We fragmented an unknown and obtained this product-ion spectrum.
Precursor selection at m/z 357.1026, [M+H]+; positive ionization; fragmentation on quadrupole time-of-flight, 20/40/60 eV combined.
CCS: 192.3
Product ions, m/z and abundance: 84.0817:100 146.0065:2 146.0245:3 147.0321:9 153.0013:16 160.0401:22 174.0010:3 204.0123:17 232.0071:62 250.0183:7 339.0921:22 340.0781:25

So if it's [M+H]+, the molecule itself is 357.1026 - 1.0073 = 356.0953 Da.
Formula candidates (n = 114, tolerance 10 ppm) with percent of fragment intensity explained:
C14H17FN4O4S -0.4 ppm, 100%
C10H16N10OS2 +0.9 ppm, 100%
C12H11F3N8O2 -1.1 ppm, 100%
C17H16N4O3S +2.8 ppm, 100%
C17H16N4O3S or C10H16N10OS2? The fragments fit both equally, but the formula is C17H16N4O3S (+2.8 ppm, RDBE 12).
Fragment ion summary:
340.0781 C17H14N3O3S+, loss of ammonia (H3N)
339.0921 C17H15N4O2S+, loss of water (H2O)
204.0123 C10H6NO2S+, loss of C7H11N3O
84.0817 C5H10N+, loss of C12H7N3O3S
Portions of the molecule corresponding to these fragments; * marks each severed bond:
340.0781 *C1(c2noc(-c3csc(-c4ccc5c(c4)OCO5)n3)n2)CCCC1
204.0123 *c1csc(-c2ccc3c(c2)OCO3)n1
84.0817 *C1(N)CCCC1
Solution: 1-{5-[2-(1,3-dioxaindan-5-yl)-1,3-thiazol-4-yl]-1,2,4-oxadiazol-3-yl}cyclopentan-1-amine (C17H16N4O3S), SMILES NC1(c2noc(-c3csc(-c4ccc5c(c4)OCO5)n3)n2)CCCC1.
